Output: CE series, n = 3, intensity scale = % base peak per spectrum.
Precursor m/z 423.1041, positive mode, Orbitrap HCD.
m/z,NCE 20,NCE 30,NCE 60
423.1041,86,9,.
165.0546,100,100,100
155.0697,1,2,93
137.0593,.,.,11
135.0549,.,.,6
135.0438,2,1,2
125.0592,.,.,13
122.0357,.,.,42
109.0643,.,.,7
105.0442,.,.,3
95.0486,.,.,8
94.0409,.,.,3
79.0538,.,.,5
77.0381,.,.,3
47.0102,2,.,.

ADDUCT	[M+H]+
FRAGMENTS	165.0546 C9H9O3+; 137.0593 C8H9O2+; 125.0592 C7H9O2+; 122.0357 C7H6O2+
FORMULA	C19H22N2O5S2
SMILES	COc1cc(OC)cc(C(=O)N2CC3CC2CC3NS(=O)(=O)c2cccs2)c1
